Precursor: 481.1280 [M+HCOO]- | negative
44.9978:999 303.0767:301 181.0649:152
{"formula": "C22H25ClO7", "rdbe": "10", "groups": "alcohol; benzene ring; aryl chloride", "smiles": "CCOc1ccc(Cc2cc(C34OCC(CO)(O3)C(O)C(O)C4O)ccc2Cl)cc1", "name": "Ertugliflozin", "instrument": "Orbitrap ID-X", "collision_energy": "60% (normalized)"}
